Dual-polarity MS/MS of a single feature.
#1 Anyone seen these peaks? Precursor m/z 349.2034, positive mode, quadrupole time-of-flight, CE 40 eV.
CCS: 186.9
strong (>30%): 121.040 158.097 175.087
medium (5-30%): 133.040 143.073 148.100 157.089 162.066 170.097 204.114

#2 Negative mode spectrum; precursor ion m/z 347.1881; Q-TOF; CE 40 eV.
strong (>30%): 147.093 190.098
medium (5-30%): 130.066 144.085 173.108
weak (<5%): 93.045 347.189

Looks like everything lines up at 348.1961 from 349.2034 as [M+H]+; 348.1954 from 347.1881 as [M-H]- neutral.
Question: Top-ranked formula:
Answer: C21H24N4O
Question: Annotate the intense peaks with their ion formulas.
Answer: from the [M+H]+ precursor, 204.114 C11H14N3O+, 175.087 C10H11N2O+, 158.097 C11H12N+, 133.040 C7H5N2O+, 121.040 C6H5N2O+
Question: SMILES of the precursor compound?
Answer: Cc1ccc2c(CCNC(=O)c3ccc(NCC4CC4)nc3)c[nH]c2c1
Question: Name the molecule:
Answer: 6-[(cyclopropylmethyl)amino]-N-[2-(6-methyl-1H-indol-3-yl)ethyl]pyridine-3-carboxamide
